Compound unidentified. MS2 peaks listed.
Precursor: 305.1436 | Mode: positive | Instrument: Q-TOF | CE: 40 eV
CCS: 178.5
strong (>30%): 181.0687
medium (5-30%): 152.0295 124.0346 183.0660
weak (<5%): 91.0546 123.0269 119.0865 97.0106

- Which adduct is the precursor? [M+H]+
- Which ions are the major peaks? 181.0687 C10H13OS+; 124.0346 C7H8S+
- Which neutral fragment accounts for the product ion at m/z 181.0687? C5H8N4
- Provide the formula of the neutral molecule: C15H20N4OS
- Total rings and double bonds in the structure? 8
- Deduced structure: CCCc1sc(C(=O)N2CC(n3cncn3)C2)cc1CC
